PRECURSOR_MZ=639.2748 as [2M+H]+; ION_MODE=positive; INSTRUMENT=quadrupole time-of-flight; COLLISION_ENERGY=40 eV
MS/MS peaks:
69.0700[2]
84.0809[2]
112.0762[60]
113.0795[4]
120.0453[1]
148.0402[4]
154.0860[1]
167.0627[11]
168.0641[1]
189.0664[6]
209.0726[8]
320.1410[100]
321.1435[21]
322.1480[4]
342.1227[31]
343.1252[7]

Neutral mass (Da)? 319.1332
Composition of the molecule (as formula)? C16H18FN3O3
Rings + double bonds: 9
What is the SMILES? O=C1CCCCC(Cc2nc(COc3ccccc3F)no2)N1
